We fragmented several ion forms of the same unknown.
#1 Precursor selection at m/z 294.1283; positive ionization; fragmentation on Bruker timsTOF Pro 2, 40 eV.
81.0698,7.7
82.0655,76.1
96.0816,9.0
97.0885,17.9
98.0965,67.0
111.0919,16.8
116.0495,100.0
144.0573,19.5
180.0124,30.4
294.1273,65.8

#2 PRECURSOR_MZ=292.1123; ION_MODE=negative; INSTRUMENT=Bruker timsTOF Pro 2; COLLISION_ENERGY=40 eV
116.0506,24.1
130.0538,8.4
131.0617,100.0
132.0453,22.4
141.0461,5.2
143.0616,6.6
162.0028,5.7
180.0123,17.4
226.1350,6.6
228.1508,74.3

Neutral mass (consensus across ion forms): 293.1210 from 294.1283 as [M+H]+, 293.1196 from 292.1123 as [M-H]-
1. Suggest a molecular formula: C14H19N3O2S
2. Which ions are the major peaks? from the [M+H]+ precursor, 180.0124 C8H6NO2S+; 116.0495 C8H6N+; 98.0965 C6H12N+; 97.0885 C6H11N+; 82.0655 C5H8N+
3. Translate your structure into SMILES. Cc1cc(C#N)ccc1S(=O)(=O)NCC1CCCNC1
4. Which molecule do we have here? 4-cyano-2-methyl-N-[(piperidin-3-yl)methyl]benzene-1-sulfonamide
